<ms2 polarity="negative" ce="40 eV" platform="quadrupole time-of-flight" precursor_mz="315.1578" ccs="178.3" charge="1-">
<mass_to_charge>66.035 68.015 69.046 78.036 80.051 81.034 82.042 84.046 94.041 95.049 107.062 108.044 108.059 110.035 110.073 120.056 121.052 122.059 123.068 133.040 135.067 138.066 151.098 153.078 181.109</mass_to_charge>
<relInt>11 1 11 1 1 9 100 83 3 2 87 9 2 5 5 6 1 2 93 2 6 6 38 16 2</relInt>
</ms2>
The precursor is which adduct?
[M-H]-
Formula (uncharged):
C15H20N6O2
Chemical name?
2-(4-ethyl-4H-1,2,4-triazol-3-yl)-N-(5-methylpyridin-3-yl)morpholine-4-carboxamide
SMILES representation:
CCn1cnnc1C1CN(C(=O)Nc2cncc(C)c2)CCO1
